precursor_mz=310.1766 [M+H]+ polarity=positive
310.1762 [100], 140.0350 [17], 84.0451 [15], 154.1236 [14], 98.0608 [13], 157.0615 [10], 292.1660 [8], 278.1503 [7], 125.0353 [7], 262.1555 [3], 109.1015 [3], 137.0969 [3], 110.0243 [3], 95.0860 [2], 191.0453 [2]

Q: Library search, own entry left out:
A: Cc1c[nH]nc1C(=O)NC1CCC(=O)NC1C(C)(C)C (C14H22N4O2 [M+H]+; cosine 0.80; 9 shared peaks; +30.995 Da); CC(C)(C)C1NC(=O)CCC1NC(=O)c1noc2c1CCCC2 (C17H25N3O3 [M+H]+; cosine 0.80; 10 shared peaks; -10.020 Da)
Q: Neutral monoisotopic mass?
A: 309.1689
Q: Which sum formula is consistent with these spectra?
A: C15H23N3O4
Q: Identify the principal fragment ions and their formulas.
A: 292.1660 C15H22N3O3+; 278.1503 C14H20N3O3+; 157.0615 C6H9N2O3+; 154.1236 C9H16NO+; 140.0350 C6H6NO3+; 125.0353 C5H5N2O2+; 98.0608 C5H8NO+; 84.0451 C4H6NO+
Q: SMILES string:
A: COCc1nocc1C(=O)NC1CCC(=O)NC1C(C)(C)C
Q: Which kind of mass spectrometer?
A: Bruker timsTOF Pro 2
Q: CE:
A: stepped 20/40/60 eV
Q: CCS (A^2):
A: 174.8
